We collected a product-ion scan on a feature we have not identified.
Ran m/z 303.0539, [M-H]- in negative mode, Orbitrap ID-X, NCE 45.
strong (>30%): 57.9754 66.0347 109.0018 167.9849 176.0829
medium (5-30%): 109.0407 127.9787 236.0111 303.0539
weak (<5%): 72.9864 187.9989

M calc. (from [M-H]-): 303.0539 + 1.0073 = 304.0612 Da
How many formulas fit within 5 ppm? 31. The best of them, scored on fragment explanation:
C8H12F4N4O2S -1.8 ppm, 72%
C10H14Cl2N6O +1.8 ppm, 74%
C7H15Cl2FN6O2 -1.9 ppm, 68%
C11H11F3N4OS +2.0 ppm, 100%
C9H14ClN6O2P +2.4 ppm, 73%
Preferred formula C11H11F3N4OS -- +2.0 ppm, RDBE 7, strongest fragment support.
Subformula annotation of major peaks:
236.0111 C7H5F3N3OS-, loss of C4H5N
167.9849 C3HF3N3S-, loss of C8H9NO
66.0347 C4H4N-, loss of C7H6F3N3OS
Rough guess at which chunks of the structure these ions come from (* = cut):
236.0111 *CCCC(=O)Nc1nnc(C(F)(F)F)s1
167.9849 *Nc1nnc(C(F)(F)F)s1
66.0347 *n1cccc1
Solution: 4-(1H-pyrrol-1-yl)-N-[5-(trifluoromethyl)-1,3,4-thiadiazol-2-yl]butanamide (C11H11F3N4OS), SMILES O=C(CCCn1cccc1)Nc1nnc(C(F)(F)F)s1.
